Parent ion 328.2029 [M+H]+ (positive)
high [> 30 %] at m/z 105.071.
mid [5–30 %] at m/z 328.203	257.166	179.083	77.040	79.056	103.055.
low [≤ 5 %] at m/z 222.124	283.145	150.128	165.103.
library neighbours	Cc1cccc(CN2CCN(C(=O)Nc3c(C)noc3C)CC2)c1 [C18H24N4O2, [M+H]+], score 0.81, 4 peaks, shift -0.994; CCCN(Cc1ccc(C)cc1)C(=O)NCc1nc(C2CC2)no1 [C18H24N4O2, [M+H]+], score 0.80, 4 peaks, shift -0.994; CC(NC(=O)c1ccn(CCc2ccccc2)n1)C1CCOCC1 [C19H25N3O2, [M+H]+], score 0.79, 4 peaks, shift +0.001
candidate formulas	C13H31Cl2N5 (-0.1 ppm), C19H25N3O2 (+2.9 ppm), C11H29N5O4S (+4.9 ppm), C14H23F2N7 (-8.2 ppm); 27 CHNOPSFCl formulas within 10 ppm
formula	C19H25N3O2
smiles	CCN(Cc1cccc(C)c1)C(=O)c1c(C)nc(C(C)C)[nH]c1=O
instrument	Bruker timsTOF Pro 2
collision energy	stepped 20/40/60 eV
ccs	177.2
